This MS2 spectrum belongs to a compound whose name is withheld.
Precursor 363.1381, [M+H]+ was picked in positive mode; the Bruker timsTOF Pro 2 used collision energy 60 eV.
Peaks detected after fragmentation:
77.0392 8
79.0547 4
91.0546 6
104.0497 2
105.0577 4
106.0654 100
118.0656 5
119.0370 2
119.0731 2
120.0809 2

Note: [M+H]+ assumed; M = 363.1381 - 1.0073 = 362.1308 Da.
Of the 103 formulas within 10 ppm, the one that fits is C18H22N2O4S (+2.2 ppm, RDBE 9).
Identify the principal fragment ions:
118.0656 C8H8N+, loss of C10H15NO4S
106.0654 C7H8N+, loss of C11H15NO4S
105.0577 C7H7N+, loss of C11H16NO4S
91.0546 C7H7+, loss of C11H16N2O4S
77.0392 C6H5+, loss of C12H18N2O4S; phenyl
Fragment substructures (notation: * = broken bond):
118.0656 *CCN(*)c1ccccc1
106.0654 *CN(*)c1ccccc1
105.0577 *CN(*)c1ccccc1
91.0546 *c1ccc(C)cc1
Name: N-(2-hydroxyethyl)-3-(N-phenyl-4-methylbenzenesulfonamido)propanamide; Formula: C18H22N2O4S; SMILES: Cc1ccc(S(=O)(=O)N(CCC(=O)NCCO)c2ccccc2)cc1
